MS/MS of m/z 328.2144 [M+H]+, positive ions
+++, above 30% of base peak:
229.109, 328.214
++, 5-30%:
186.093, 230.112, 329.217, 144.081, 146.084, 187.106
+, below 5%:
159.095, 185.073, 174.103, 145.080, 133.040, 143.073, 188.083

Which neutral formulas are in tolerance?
C15H26FN5O2 (+0.2 ppm), C18H25N5O (+3.7 ppm), C15H29N5OS (-6.6 ppm); 15 CHNOPSFCl formulas within 10 ppm
Formula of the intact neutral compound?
C18H25N5O
What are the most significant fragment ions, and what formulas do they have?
229.109 C12H13N4O+; 185.073 C11H9N2O+; 174.103 C10H12N3+
Functional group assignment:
urea; pyridine; piperidine; pyrazole
Best-matching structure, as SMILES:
Cc1cc(C)n(-c2ccc(CNC(=O)N3CCCCC3C)cn2)n1
Identified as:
N-{[6-(3,5-dimethyl-1H-pyrazol-1-yl)pyridin-3-yl]methyl}-2-methylpiperidine-1-carboxamide
MS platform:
Bruker timsTOF Pro 2
Which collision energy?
20/40/60 eV combined
Collision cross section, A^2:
186.3
